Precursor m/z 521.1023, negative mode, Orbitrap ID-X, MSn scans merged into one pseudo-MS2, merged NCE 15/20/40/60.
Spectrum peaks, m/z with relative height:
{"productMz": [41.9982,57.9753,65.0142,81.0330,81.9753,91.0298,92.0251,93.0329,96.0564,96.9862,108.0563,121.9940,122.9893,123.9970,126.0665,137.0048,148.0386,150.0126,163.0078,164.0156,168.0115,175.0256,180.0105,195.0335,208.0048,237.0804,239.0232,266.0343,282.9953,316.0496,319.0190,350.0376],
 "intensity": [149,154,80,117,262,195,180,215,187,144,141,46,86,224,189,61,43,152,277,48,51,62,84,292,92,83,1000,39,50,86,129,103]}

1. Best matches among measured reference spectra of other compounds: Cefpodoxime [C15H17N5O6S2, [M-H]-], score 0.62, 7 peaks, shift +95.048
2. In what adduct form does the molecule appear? [M-H]-
3. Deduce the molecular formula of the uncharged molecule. C19H22N8O6S2
4. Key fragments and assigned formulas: 163.0078 C6H3N4S-, 126.0665 C5H8N3O-, 123.9970 C4H2N3S-, 96.0564 C4H6N3-, 93.0329 C4H3N3-, 92.0251 C4H2N3-, 91.0298 C5H3N2-, 81.9753 C3NS-
5. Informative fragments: 41.9982 = cyanate
6. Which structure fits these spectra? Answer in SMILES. CON=C(C(=O)NC1C(=O)N2C(C(=O)O)=C(Cn3ccc(=N)n3CCO)CSC12)c1csc(N)n1
7. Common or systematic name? cefoselisum
